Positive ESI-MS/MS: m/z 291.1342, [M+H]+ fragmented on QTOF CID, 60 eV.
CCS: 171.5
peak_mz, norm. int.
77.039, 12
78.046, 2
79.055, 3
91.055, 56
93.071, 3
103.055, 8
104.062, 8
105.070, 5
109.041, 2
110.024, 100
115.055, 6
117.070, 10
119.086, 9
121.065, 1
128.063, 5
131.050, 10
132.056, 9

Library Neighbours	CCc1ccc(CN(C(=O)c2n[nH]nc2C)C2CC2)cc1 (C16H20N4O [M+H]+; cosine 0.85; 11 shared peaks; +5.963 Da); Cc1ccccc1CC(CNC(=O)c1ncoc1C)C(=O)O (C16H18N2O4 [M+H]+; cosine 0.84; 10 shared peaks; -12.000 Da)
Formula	C15H18N2O4
Fragments	131.050 C9H7O+, 117.070 C9H9+, 110.024 C5H4NO2+, 91.055 C7H7+, 77.039 C6H5+
Smiles	Cc1cccc(OCC(O)CNC(=O)c2cc(C)on2)c1
